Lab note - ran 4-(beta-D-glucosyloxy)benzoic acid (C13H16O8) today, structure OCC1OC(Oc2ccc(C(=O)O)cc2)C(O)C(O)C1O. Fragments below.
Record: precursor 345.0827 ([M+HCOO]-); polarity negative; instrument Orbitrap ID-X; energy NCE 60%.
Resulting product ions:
# mz,Intensity,assignment
44.998,3,CHO2-
93.034,100,C6H5O-
137.024,21,C7H5O3-
